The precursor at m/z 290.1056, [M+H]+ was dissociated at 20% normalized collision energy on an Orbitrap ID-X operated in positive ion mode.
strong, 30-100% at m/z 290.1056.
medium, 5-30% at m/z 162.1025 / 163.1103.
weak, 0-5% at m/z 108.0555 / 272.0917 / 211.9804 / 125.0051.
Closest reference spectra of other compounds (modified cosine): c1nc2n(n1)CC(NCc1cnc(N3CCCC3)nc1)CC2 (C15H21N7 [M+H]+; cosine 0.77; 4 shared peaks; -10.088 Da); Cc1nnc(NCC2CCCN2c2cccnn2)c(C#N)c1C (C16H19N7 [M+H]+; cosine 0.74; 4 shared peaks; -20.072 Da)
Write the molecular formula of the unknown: C15H16ClN3O
Can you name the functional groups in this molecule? benzene ring, piperidine, aryl chloride
Inferred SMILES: C1(Oc2ccccc2Cl)CCN(c2cnccn2)CC1
Known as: 2-[4-(2-chlorophenoxy)-1-piperidinyl]pyrazine
